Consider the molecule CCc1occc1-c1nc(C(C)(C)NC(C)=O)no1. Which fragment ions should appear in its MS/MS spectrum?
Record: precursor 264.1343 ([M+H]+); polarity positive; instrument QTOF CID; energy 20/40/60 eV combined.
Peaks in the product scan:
S, over 30% at m/z 123.0444	205.0977 [C11H13N2O2+].
M, 5 to 30% at m/z 80.0263	108.0210	222.1241 [C11H16N3O2+]	264.1346 [C13H18N3O3+].
W, up to 5% at m/z 95.0495 [C6H7O+]	100.0762 [C5H10NO+].
